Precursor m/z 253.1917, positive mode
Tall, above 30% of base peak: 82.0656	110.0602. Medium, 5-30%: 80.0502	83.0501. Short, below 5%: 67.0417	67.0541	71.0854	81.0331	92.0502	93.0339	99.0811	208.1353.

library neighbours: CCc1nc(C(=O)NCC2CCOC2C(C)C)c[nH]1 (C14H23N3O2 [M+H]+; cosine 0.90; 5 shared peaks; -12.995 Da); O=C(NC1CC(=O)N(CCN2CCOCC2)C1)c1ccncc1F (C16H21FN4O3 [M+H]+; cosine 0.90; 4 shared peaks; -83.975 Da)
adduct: [M+H]+
formula: C14H24N2O2
fragments: 110.0602 C6H8NO+; 92.0502 C6H6N+; 83.0501 C5H7O+; 82.0656 C5H8N+; 80.0502 C5H6N+; 67.0541 C5H7+
rdbe: 4
groups: amide; tertiary amine; furan
smiles: CN(C)C(CNC(=O)CC(C)(C)C)c1ccco1
instrument: Bruker timsTOF Pro 2
collision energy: 40 eV
ccs: 160.0
